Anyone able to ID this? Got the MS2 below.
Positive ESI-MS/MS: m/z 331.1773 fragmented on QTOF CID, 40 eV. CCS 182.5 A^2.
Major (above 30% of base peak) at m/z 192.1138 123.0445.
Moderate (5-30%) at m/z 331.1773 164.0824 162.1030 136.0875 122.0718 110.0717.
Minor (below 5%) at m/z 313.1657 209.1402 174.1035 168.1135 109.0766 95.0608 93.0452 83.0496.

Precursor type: [M+H]+
Deduce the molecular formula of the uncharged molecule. C17H22N4O3
Functional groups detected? amide; aniline nitrogen; furan; pyrimidine
Structure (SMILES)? C1CC(NC(=O)c2c(C)coc2C)C(Nc2ccnc(C)n2)CO1
